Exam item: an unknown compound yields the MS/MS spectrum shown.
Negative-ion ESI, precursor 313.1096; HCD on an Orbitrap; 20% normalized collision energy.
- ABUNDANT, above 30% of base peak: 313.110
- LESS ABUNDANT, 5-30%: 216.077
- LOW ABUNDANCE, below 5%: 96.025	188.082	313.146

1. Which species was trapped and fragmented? [M-H]-
2. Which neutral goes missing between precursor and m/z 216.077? C5H4FN
3. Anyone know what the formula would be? C16H15FN4O2
4. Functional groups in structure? amide, lactam, pyridine, aryl fluoride
5. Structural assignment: n1cc(CNC(=O)c2cncc(F)c2)cc(N2CCCC2=O)c1
6. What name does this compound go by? 5-fluoro-N-{[5-(2-oxopyrrolidin-1-yl)pyridin-3-yl]methyl}pyridine-3-carboxamide
